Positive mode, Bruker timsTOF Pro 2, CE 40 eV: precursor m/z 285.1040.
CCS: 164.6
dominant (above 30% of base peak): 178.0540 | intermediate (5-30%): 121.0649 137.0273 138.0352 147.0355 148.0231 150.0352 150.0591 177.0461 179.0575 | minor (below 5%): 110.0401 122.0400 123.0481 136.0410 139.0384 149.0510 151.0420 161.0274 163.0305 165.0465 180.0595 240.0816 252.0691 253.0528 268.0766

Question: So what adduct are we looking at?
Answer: [M+H]+
Question: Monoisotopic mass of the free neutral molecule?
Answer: 284.0961
Question: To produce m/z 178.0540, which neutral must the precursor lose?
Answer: C7H7O
Question: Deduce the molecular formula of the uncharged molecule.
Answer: C16H13FN2O2
Question: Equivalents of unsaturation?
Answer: 11
Question: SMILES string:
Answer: Cc1ccccc1OCc1nc2cc(F)ccc2c(=O)[nH]1
